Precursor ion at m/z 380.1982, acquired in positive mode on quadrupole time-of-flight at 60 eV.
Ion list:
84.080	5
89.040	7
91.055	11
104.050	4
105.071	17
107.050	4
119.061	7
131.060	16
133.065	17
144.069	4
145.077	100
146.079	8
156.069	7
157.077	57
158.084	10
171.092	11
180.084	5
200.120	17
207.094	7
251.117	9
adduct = [M+H]+
formula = C22H25N3O3
smiles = CC(Oc1cccc(CO)c1)C(=O)N1CCC(c2c[nH]c3ncccc23)CC1
